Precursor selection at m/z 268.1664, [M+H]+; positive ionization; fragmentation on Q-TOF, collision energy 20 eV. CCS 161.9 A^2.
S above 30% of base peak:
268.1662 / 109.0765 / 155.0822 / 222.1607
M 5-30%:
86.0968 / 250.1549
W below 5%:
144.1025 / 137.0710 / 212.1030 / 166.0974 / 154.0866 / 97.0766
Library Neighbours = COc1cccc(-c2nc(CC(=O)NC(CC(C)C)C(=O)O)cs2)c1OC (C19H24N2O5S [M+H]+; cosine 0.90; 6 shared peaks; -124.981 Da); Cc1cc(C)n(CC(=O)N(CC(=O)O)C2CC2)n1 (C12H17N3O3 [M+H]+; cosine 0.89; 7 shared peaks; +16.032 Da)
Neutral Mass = 267.1583
Candidate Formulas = C13H21N3O3 (+3.1 ppm), C11H18FN7 (-6.2 ppm), C8H22ClN7O (+6.3 ppm), C10H25N3O3S (-9.5 ppm), C13H24ClF2N (+9.7 ppm); 11 CHNOPSFCl formulas within 10 ppm
Formula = C13H21N3O3
Fragments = 222.1607 C12H20N3O+; 109.0765 C6H9N2+; 86.0968 C5H12N+
Smiles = Cc1cc(C)n(CC(=O)N(CC(=O)O)CC(C)C)n1
